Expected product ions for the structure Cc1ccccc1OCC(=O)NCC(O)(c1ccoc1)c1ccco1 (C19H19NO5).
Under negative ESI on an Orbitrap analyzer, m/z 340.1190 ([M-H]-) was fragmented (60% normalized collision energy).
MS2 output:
Strong [over 30%] | 107.0496
Medium [5 to 30%] | 41.9980	94.0293	106.0655
